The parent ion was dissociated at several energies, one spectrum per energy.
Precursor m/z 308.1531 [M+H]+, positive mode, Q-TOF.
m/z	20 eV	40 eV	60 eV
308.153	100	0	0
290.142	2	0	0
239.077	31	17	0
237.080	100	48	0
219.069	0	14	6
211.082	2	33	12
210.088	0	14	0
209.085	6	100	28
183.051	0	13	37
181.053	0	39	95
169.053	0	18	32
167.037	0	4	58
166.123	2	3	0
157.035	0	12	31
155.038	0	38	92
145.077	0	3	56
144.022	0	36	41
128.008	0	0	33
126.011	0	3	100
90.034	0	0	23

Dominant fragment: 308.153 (C16H23ClN3O+) at low energy, 126.011 (C6H5ClN+) at high energy.
Which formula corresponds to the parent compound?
C16H22ClN3O
Annotation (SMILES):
Cc1ccnc(N2CCCC(C(=O)NCC3CC3)C2)c1Cl
